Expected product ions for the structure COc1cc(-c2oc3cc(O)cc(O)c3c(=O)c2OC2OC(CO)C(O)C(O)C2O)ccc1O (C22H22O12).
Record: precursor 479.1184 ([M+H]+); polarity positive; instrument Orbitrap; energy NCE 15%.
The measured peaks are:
85.028: 7 C4H5O2+ | 97.028: 2 C5H5O2+ | 127.038: 3 C6H7O3+ | 145.049: 6 C6H9O4+ | 317.066: 100 C16H13O7+
